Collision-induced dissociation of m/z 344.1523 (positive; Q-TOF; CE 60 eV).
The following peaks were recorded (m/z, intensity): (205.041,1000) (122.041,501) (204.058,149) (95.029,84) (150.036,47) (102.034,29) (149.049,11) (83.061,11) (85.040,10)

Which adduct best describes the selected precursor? [M+H]+
Formulas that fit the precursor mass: C9H20ClF2N9O (+0.8 ppm), C17H18FN5O2 (+1.7 ppm), C17H21N5OS (-4.8 ppm); 49 CHNOPSFCl formulas within 10 ppm
From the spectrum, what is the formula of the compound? C17H18FN5O2
Major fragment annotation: 205.041 C10H6FN2O2+, 204.058 C10H7FN3O+, 95.029 C6H4F+
Give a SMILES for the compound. Cc1nccn1CCCNC(=O)c1nn(-c2ccccc2F)cc1O
Which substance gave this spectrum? 1-(2-fluorophenyl)-4-hydroxy-N-[3-(2-methyl-1H-imidazol-1-yl)propyl]-1H-pyrazole-3-carboxamide
